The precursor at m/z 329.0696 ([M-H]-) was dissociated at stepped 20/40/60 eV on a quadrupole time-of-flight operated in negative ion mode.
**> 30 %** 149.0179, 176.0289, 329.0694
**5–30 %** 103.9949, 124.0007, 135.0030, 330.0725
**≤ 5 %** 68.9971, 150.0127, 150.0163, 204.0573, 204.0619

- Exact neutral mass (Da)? 330.0762
- The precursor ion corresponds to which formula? C13H12F3N4OS-
- Formula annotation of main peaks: 176.0289 C8H6N3S-, 149.0179 C7H5N2S-, 103.9949 C3F2NO-
- If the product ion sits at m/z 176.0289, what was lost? C5H6F3NO
- State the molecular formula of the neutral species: C13H13F3N4OS
- What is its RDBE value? 8
- Structure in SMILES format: C1CCN(c2ncnc3ccsc23)C1C(=O)NCC(F)(F)F
